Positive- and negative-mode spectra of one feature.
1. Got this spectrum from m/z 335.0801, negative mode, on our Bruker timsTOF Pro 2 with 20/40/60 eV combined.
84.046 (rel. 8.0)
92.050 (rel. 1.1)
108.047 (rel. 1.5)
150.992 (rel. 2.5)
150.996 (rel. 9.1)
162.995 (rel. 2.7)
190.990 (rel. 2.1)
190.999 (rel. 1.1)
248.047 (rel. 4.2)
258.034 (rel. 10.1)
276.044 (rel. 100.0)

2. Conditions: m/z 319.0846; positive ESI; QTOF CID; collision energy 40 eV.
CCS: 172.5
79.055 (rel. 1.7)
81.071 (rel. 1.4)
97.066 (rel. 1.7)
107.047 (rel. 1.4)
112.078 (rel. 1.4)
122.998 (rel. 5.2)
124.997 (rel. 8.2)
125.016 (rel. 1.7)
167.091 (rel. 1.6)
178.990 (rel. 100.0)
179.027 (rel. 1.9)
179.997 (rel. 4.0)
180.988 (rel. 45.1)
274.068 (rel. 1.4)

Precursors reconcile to 336.0874 from 335.0801 as [M-H]-; 336.0879 from 319.0846 as [M+H-H2O]+.
Top-ranked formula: C16H17ClN2O4. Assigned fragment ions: from the [M+H-H2O]+ precursor, 179.997 C9H5ClO2+, 178.990 C9H4ClO2+, 122.998 C7H4Cl+. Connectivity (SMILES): NC(=O)CC1(O)CCCN(C(=O)c2cc3cc(Cl)ccc3o2)C1.
